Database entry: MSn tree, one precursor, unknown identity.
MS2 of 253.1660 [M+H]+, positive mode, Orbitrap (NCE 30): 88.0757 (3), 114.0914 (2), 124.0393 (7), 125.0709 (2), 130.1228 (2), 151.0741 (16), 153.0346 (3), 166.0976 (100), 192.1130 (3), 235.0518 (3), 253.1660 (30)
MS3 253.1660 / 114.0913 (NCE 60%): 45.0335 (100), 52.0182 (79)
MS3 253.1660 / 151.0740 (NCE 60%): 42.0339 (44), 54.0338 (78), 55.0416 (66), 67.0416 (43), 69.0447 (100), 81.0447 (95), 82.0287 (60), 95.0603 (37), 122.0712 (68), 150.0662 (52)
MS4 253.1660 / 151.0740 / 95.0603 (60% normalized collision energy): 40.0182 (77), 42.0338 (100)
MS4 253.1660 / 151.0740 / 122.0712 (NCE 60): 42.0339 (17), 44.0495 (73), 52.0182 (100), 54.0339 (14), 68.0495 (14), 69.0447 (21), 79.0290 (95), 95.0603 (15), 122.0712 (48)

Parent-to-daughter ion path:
C12H21N4O2+, minus C6H9N3O gives C6H12NO+
C12H21N4O2+, minus C5H12NO gives C7H9N3O+, minus C2H2NO gives C5H7N2+
C12H21N4O2+, minus C5H12NO gives C7H9N3O+, minus CHO gives C6H8N3+
- Determine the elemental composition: C12H20N4O2
- Tentative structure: COc1c(C)ncnc1N1CCN(CCO)CC1
